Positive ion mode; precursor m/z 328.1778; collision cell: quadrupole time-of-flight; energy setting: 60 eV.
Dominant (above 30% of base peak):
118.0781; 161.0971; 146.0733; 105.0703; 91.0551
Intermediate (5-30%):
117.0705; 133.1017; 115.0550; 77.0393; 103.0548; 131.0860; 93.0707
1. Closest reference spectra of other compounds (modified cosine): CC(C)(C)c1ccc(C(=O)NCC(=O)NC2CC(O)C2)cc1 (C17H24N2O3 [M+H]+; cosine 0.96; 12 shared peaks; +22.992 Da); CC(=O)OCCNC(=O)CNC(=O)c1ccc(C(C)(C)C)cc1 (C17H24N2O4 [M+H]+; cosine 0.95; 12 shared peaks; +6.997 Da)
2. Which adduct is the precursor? [M+H]+
3. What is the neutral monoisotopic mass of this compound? 327.1695
4. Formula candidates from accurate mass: C17H21N5O2 (+3.1 ppm), C12H22ClN9 (+5.7 ppm), C16H25NO6 (+7.1 ppm); 29 CHNOPSFCl formulas within 10 ppm
5. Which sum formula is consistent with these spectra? C17H21N5O2
6. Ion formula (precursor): C17H22N5O2+
7. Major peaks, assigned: 161.0971 C11H13O+; 118.0781 C9H10+; 117.0705 C9H9+
8. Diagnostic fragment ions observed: 77.0393 = phenyl
9. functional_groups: amide; benzene ring
10. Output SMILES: c1(C(=O)N2CC(n3cc(C(N)=O)nn3)C2)ccc(C(C)(C)C)cc1
